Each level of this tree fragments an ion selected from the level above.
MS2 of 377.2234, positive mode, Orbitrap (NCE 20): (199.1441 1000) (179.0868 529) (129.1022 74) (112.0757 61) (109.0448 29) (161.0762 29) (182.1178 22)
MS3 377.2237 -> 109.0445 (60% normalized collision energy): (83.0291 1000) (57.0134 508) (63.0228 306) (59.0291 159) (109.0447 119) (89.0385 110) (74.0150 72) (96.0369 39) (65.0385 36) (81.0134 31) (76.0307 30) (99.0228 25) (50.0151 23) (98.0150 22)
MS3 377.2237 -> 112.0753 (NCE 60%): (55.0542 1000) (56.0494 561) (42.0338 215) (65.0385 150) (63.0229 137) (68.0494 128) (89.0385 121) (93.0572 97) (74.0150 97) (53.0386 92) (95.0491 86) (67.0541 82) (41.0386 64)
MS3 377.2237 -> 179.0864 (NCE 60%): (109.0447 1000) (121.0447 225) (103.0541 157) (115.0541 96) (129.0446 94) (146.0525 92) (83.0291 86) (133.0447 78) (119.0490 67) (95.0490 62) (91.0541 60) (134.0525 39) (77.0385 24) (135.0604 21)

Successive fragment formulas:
C21H30FN2O3+ -(C14H24N2O3)-> C7H6F+
C21H30FN2O3+ -(C15H20FNO2)-> C6H10NO+
C21H30FN2O3+ -(C10H18N2O2)-> C11H12FO+
adduct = [M+H]+
formula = C21H29FN2O3
smiles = CC(C)C(=O)N1CCC(C(=O)NC2(c3ccc(F)cc3)CCOCC2)CC1
name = N-[4-(4-fluorophenyl)oxan-4-yl]-1-(2-methylpropanoyl)piperidine-4-carboxamide
